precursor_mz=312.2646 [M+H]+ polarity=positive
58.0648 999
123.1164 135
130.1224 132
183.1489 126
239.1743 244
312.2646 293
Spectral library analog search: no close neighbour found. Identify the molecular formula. C17H33N3O2. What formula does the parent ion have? C17H34N3O2+. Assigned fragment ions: 239.1743 C13H23N2O2+, 183.1489 C10H19N2O+, 130.1224 C7H16NO+, 123.1164 C9H15+, 58.0648 C3H8N+. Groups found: secondary amine; urea; piperidine; morpholine. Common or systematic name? 2,2,6-trimethyl-N-(2,2,6,6-tetramethylpiperidin-4-yl)morpholine-4-carboxamide. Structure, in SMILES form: CC1CN(C(=O)NC2CC(C)(C)NC(C)(C)C2)CC(C)(C)O1. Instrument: Orbitrap ID-X. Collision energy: NCE 30.
